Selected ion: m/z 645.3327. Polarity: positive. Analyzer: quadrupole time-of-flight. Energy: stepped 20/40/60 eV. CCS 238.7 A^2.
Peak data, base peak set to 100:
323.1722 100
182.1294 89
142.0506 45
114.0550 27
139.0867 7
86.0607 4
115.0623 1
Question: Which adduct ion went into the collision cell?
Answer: [2M+H]+
Question: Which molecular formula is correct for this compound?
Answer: C15H22N4O4
Question: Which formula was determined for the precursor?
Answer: C30H45N8O8+
Question: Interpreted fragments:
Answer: 182.1294 C9H16N3O+, 142.0506 C6H8NO3+, 139.0867 C7H11N2O+, 114.0550 C5H8NO2+, 86.0607 C4H8NO+
Question: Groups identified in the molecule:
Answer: amide; lactam; piperidine; morpholine
Question: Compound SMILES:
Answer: Cc1nnc(C2CCCN(C(=O)CN3CCOCC3=O)C2C)o1
Question: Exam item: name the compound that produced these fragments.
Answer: 4-{2-[(2S,3S)-2-methyl-3-(5-methyl-1,3,4-oxadiazol-2-yl)piperidin-1-yl]-2-oxoethyl}morpholin-3-one
